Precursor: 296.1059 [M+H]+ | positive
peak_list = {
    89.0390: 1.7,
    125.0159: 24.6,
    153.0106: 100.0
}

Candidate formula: C15H18ClNO3
Structurally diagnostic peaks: 125.0159 = chlorobenzyl
Compute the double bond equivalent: 7
Predicted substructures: carboxylic acid, amide, benzene ring, piperidine, aryl chloride
Proposed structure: Cc1cccc(C(=O)N2CCCCC2CC(=O)O)c1Cl
Compound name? 2-[1-(2-chloro-3-methylbenzoyl)piperidin-2-yl]acetic acid
Which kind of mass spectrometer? Bruker timsTOF Pro 2
Which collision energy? 40 eV
Collision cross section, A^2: 160.9
